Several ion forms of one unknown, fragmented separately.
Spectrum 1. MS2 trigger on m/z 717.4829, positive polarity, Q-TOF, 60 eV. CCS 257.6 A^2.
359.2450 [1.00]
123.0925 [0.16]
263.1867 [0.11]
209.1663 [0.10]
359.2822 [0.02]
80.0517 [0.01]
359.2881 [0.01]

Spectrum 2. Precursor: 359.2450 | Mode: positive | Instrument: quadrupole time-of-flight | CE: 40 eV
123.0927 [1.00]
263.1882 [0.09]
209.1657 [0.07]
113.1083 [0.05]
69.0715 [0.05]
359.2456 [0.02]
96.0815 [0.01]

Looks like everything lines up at 358.2378 from 717.4829 as [2M+H]+; 358.2377 from 359.2450 as [M+H]+ neutral.
Question: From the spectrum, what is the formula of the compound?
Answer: C20H30N4O2
Question: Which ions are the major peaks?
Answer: from the [M+H]+ precursor, 263.1882 C14H23N4O+, 209.1657 C12H21N2O+, 123.0927 C7H11N2+, 113.1083 C6H13N2+, 69.0715 C5H9+
Question: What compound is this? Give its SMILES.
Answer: C1(C)(C(=O)N2C3CCC2CN(C(=O)C(C)c2c(C)n[nH]c2C)C3)CCC1
